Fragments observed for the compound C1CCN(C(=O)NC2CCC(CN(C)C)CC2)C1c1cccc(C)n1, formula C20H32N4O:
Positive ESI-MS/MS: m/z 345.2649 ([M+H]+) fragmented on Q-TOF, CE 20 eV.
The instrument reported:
strong (>30%): 163.124 [C10H15N2+]
medium (5-30%): 183.150 [C10H19N2O+] 189.103 [C11H13N2O+] 345.265 [C20H33N4O+]
Collision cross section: 195.9
